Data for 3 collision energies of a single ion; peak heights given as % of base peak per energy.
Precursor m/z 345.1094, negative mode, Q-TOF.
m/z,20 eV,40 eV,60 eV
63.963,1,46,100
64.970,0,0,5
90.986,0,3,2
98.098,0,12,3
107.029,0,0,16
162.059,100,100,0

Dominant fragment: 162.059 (C6H12NO2S-) at low energy, 63.963 (O2S-) at high energy.
adduct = [M-H]-
fragments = 162.059 C6H12NO2S-; 107.029 C2H7N2OS-; 98.098 C6H12N-; 63.963 O2S-
formula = C15H20F2N2O3S
smiles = Cc1cc(F)c(CNC(=O)N2CCS(=O)(=O)CCC2C)c(F)c1
